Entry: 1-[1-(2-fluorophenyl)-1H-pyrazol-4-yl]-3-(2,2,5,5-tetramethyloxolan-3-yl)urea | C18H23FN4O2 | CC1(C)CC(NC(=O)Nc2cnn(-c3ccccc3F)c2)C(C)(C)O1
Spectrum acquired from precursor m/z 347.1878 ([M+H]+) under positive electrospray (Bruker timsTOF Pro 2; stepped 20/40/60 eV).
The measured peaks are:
MAJOR (above 30% of base peak): 347.1882 [C18H24FN4O2+],204.0578 [C10H7FN3O+]. MODERATE (5-30%): 178.0786 [C9H9FN3+],124.0568,161.0521 [C9H6FN2+],149.0523,151.0677,122.0410.
CCS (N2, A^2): 194.1
